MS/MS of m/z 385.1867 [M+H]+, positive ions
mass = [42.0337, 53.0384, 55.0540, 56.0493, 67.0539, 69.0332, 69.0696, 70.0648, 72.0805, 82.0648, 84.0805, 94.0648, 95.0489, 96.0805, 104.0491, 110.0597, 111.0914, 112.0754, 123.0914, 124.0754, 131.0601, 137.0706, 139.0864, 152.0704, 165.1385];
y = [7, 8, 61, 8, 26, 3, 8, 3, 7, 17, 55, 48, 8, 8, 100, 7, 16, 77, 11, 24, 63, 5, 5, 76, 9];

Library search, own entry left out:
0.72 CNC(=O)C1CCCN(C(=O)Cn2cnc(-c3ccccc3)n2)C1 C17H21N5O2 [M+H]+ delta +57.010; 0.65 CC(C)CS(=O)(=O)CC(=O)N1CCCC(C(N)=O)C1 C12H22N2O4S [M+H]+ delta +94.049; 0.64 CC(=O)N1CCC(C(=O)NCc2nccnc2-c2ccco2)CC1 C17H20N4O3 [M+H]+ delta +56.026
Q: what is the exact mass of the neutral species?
384.1798
Formulas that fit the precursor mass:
C20H24N4O4 (-0.9 ppm), C12H26ClFN8O3 (-1.6 ppm), C13H30ClN6O3P (-2.9 ppm); 41 CHNOPSFCl formulas within 5 ppm
Neutral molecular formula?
C20H24N4O4
Identify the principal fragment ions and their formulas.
152.0704 C8H10NO2+, 112.0754 C6H10NO+, 104.0491 C7H6N+
What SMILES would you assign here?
O=C(NCC1CC1)C1CCCN(C(=O)Cn2nc(-c3ccccc3)oc2=O)C1
Which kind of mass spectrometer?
Orbitrap ID-X
CE:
NCE 60
